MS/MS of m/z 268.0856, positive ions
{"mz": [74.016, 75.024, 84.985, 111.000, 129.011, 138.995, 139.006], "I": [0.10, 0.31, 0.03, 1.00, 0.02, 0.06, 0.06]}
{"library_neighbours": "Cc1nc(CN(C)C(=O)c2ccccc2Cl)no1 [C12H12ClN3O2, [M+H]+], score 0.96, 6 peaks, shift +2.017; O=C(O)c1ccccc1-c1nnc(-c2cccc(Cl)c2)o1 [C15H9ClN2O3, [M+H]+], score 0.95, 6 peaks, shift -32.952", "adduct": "[M+H]+", "formula": "C12H14ClN3O2", "smiles": "CC(CO)N(C)c1nnc(-c2cccc(Cl)c2)o1", "instrument": "Bruker timsTOF Pro 2", "collision_energy": "60 eV"}
